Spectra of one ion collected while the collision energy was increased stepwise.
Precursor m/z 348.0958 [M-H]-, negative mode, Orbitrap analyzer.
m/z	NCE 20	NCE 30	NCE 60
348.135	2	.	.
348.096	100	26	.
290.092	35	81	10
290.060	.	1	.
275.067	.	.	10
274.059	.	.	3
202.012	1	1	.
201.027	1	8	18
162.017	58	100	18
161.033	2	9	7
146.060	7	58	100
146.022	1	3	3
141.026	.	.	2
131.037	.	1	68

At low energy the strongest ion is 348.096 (C17H13F3N3O2-), but at high energy 146.060 (C9H8NO-) outgrows it.
Q: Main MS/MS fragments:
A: 290.092 C15H11F3N3-; 146.060 C9H8NO-; 131.037 C8H5NO-
Q: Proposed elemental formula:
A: C17H14F3N3O2
Q: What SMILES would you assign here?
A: Cn1ccc2c(OCC(=O)Nc3ccc(C(F)(F)F)nc3)cccc21
Q: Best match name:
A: EiM08-38345
